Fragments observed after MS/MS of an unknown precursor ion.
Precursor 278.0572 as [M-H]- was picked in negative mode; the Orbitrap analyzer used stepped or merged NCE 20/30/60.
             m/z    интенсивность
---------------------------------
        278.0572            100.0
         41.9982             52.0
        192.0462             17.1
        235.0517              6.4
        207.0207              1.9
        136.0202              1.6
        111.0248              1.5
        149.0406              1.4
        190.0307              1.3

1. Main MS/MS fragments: 235.0517 C11H8FN2O3-; 192.0462 C10H7FNO2-; 41.9982 CNO-
2. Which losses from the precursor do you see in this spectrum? CHNO (isocyanic acid) to 235.0517
3. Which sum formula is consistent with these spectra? C12H10FN3O4
4. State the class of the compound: Azolidines / Imidazolidines
5. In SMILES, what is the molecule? NC(=O)C1CC2(NC(=O)NC2=O)c2cc(F)ccc2O1
6. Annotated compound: Fidarestat
